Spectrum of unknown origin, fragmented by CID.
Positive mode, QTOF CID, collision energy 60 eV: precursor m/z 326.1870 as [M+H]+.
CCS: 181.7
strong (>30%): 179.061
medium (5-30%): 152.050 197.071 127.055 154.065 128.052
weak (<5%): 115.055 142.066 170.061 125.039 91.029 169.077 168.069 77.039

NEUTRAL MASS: 325.1790
PRECURSOR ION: C19H24N3O2+
FRAGMENTS: 197.071 C12H9N2O+; 179.061 C12H7N2+; 154.065 C11H8N+; 152.050 C11H6N+
FORMULA: C19H23N3O2
RDBE: 10
GROUPS: urea; benzene ring; pyridine; morpholine
SMILES: c1(NC(=O)N2CC(C)OC(C)(C)C2)cccnc1-c1ccccc1
